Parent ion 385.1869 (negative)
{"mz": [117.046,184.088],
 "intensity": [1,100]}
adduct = [M+HCOO]-
formula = C19H24N4O2
smiles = Cc1ccnc(-c2ccc(NC(=O)NCCC3CCCCO3)cc2)n1
instrument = Bruker timsTOF Pro 2
collision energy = 60 eV
ccs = 205.4
